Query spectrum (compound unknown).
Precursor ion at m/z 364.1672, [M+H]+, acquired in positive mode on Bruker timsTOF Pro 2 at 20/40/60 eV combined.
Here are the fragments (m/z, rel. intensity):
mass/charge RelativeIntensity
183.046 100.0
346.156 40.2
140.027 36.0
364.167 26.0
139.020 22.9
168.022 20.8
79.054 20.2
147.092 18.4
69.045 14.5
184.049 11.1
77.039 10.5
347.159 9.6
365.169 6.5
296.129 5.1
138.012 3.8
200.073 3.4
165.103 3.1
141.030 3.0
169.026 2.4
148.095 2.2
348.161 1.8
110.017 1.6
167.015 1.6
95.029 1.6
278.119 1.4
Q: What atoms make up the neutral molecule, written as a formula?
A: C18H22FN3O4
Q: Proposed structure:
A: COc1ccc(F)c(C(=O)NC2CC(Cn3cccn3)CC2O)c1OC
